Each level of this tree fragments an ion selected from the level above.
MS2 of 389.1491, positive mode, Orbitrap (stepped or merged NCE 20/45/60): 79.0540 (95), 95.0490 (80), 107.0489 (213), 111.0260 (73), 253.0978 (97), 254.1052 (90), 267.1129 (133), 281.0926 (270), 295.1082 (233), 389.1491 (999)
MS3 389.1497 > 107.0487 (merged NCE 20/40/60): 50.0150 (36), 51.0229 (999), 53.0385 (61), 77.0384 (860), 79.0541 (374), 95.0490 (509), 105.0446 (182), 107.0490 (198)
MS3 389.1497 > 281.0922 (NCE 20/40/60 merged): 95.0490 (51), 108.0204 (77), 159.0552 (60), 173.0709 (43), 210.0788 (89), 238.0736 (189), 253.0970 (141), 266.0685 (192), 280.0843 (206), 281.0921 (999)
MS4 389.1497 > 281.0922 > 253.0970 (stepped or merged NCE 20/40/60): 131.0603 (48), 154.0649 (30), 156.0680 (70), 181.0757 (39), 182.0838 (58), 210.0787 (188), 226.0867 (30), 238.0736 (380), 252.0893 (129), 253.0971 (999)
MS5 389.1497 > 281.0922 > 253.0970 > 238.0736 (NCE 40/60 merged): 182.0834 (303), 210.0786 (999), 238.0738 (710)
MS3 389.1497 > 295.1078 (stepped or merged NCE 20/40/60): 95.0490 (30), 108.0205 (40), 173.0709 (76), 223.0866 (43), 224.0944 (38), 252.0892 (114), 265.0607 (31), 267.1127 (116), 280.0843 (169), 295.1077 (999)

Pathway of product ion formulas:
C23H21N2O4+ -(C16H14N2O3)-> C7H7O+
C23H21N2O4+ -(C7H8O)-> C16H13N2O3+ -(CO)-> C15H13N2O2+ -(CH3)-> C14H10N2O2+
C23H21N2O4+ -(C6H6O)-> C17H15N2O3+
Adduct: [M+H]+
Formula: C23H20N2O4
Smiles: COc1ccc2oc(-c3cccc(NC(=O)COc4ccccc4)c3C)nc2c1
